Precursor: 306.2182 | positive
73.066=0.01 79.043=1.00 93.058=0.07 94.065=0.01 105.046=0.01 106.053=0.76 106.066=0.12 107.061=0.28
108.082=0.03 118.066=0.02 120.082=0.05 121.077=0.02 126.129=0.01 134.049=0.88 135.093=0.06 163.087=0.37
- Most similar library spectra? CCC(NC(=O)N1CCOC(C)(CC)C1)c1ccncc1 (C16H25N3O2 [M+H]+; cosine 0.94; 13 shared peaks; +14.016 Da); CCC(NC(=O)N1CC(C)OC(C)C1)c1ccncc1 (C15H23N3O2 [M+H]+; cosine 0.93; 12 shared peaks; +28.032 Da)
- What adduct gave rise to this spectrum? [M+H]+
- Assigned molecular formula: C17H27N3O2
- Parent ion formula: C17H28N3O2+
- Major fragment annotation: 163.087 C9H11N2O+; 135.093 C8H11N2+; 134.049 C7H6N2O+; 107.061 C6H7N2+; 106.066 C7H8N+; 106.053 C6H6N2+; 93.058 C6H7N+; 79.043 C5H5N+
- Notes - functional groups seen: urea, pyridine, morpholine
- Annotated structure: CCC(NC(=O)N1CC(C)(C)OC(C)(C)C1)c1ccncc1
- Instrument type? Bruker timsTOF Pro 2
- CE: 60 eV
- Collision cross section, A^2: 183.4
